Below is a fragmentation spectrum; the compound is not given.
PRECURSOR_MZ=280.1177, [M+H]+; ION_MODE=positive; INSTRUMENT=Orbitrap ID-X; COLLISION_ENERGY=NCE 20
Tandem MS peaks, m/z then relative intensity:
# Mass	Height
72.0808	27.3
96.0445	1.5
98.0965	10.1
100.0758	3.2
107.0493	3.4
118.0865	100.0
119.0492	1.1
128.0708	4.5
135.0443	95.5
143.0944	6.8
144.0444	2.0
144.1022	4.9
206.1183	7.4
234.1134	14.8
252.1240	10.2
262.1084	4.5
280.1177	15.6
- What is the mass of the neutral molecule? 279.1107
- Proposed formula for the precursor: C14H18NO5+
- Assign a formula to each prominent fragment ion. 135.0443 C8H7O2+; 118.0865 C5H12NO2+; 72.0808 C4H10N+
- What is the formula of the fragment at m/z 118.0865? C5H12NO2+
- m/z 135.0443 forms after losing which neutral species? C6H11NO3
- Proposed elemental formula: C14H17NO5
- DBE: 7
- What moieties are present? carboxylic acid, amide, benzene ring
- Structural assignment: OC(=O)CN(CCC)C(=O)C1COc2ccccc2O1
